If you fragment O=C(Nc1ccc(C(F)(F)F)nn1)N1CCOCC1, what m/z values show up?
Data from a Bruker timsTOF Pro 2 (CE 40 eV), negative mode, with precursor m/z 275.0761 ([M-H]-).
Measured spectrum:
strong (>30%): 162.0283 188.0074
medium (5-30%): 94.0094 108.9899 111.9993 114.0150 132.0058 160.0015
